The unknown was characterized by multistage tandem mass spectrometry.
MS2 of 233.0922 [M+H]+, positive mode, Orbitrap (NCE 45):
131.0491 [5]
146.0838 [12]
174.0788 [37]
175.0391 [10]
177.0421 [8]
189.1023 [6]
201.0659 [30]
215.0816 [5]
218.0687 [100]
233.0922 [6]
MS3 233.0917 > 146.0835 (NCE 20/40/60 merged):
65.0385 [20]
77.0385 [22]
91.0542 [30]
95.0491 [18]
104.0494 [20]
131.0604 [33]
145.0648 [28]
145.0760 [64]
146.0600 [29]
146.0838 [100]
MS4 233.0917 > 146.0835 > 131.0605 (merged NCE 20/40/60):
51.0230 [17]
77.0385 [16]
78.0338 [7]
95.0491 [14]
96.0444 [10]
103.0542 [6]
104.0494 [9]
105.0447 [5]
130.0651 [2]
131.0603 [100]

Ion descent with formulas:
C12H13N2O3+ -(C3H3O3)-> C9H10N2+ -(CH3)-> C8H7N2+
Q: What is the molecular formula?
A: C12H12N2O3
Q: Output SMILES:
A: COc1ccc(C(=O)O)cc1-c1ccn(C)n1
